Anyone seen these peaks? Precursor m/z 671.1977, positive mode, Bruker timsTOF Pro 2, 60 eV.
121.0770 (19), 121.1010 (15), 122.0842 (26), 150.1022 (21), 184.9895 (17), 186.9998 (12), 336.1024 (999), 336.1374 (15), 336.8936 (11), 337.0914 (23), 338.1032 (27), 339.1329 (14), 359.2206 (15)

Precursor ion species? [2M+H]+. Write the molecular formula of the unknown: C15H17N3O4S. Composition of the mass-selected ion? C30H35N6O8S2+. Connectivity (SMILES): O=S(=O)(NCC1CCc2nccn2C1)c1ccc2c(c1)OCO2.
